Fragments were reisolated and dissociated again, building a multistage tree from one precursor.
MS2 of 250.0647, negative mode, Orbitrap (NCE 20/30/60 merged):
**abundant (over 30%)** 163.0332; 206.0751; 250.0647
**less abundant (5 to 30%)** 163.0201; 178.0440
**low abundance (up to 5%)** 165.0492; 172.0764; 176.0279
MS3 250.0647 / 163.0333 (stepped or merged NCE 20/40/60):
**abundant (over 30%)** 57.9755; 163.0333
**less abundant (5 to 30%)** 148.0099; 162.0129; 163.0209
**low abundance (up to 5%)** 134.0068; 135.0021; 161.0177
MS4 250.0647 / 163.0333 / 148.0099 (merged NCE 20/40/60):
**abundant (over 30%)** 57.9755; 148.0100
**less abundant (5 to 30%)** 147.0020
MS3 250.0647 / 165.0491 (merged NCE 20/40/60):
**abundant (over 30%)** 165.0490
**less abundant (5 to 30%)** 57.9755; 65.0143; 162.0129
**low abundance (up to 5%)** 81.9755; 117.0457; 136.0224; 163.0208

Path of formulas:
C11H12N3O2S-, minus C3H5NO2 gives C8H7N2S-, minus CH3 gives C7H4N2S-
C11H12N3O2S-, minus C3H3NO2 gives C8H9N2S-
Question: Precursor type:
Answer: [M-H]-
Question: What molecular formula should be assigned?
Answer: C11H13N3O2S
Question: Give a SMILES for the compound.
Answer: Cc1sc2ncnc(NC(C)C(=O)O)c2c1C
Question: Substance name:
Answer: 2-(5,6-Dimethyl-thieno[2,3-d]pyrimidin-4-ylamino)-propionic acid
